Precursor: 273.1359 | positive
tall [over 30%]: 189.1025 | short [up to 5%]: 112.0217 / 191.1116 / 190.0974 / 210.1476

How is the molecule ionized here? [M+H]+
Which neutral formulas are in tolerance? C11H17FN4O3 (+0.6 ppm), C6H21ClN8S (-4.5 ppm), C14H16N4O2 (+4.8 ppm), C10H21FO7 (+5.5 ppm); 20 CHNOPSFCl formulas within 10 ppm
Proposed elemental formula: C14H16N4O2
Loss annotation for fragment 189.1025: C3H4N2O
Assigned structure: Cc1noc(C(C)Nc2ccc3c(c2)C(=O)NCC3)n1
Instrument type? Bruker timsTOF Pro 2
CE: 20 eV
